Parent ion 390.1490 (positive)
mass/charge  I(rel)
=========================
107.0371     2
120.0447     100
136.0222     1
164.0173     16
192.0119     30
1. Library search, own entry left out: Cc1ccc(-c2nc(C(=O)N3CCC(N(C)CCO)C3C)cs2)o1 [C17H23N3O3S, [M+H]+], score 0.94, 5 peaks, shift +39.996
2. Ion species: [M+H]+
3. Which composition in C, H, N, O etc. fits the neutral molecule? C19H23N3O4S
4. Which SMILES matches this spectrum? c1(C)ccc(-c2nc(C(=O)N3CC(C)C(C(=O)N4CCOCC4)C3)cs2)o1
5. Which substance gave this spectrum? rac-4-[(3R,4R)-4-methyl-1-[2-(5-methylfuran-2-yl)-1,3-thiazole-4-carbonyl]pyrrolidine-3-carbonyl]morpholine
6. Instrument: Bruker timsTOF Pro 2
7. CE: 60 eV
8. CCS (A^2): 191.2
